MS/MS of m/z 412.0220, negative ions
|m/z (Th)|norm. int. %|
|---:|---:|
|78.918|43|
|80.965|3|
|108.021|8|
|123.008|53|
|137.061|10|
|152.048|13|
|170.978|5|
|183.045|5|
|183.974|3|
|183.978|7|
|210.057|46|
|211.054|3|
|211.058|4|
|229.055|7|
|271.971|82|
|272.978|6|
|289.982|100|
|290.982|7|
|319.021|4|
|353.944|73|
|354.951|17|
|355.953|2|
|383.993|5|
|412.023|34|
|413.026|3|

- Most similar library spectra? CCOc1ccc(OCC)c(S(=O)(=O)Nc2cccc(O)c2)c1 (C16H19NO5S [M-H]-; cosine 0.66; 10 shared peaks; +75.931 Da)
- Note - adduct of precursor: [M-H]-
- Empirical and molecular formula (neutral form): C17H20BrNO4S
- Any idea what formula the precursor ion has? C17H19BrNO4S-
- Annotate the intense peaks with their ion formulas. 383.993 C15H15BrNO4S-; 353.944 C13H9BrNO4S-; 229.055 C10H13O4S-; 183.978 C7H7BrN-; 137.061 C8H9O2-; 78.918 Br-
- Give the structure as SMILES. CCOc1ccc(OCC)c(S(=O)(=O)Nc2ccc(Br)cc2C)c1
- What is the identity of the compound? N-(4-bromo-2-methylphenyl)-2,5-diethoxybenzene-1-sulfonamide
- Which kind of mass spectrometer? Bruker timsTOF Pro 2
- Energy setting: 40 eV
- Collision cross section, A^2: 185.0
